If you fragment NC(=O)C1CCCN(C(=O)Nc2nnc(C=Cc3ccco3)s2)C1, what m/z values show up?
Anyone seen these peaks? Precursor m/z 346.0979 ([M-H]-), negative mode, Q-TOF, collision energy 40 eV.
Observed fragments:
  127.087 = 100 C6H11N2O-
  153.066 = 15 C7H9N2O2-
  178.062 = 6
  192.024 = 33 C8H6N3OS-
  195.089 = 51
  329.072 = 2 C15H13N4O3S-
  346.099 = 3 C15H16N5O3S-
Ion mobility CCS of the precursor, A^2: 187.8
